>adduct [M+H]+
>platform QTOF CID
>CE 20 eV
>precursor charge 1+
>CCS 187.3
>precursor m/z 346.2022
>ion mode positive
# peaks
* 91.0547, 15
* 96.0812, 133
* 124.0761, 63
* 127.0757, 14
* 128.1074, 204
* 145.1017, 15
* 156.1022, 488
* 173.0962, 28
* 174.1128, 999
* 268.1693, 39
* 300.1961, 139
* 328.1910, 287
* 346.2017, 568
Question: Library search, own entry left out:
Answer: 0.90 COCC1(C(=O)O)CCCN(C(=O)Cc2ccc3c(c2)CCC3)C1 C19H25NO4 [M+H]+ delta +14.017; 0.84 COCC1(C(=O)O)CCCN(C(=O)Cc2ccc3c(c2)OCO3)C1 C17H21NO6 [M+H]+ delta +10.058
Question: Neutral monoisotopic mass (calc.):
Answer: 345.1940
Question: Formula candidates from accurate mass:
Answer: C13H27N7O2S (+0.7 ppm), C11H29FN5O4P (+2.3 ppm), C20H27NO4 (+2.7 ppm), C16H29FN3O2P (-9.3 ppm); 28 CHNOPSFCl formulas within 10 ppm
Question: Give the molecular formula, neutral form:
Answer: C20H27NO4
Question: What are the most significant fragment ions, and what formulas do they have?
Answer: 328.1910 C20H26NO3+; 174.1128 C8H16NO3+; 156.1022 C8H14NO2+
Question: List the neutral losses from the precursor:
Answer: H2O (water) to 328.1910
Question: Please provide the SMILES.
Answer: C1C(CC(=O)N2CCCC(COC)(C(=O)O)C2)CC1c1ccccc1
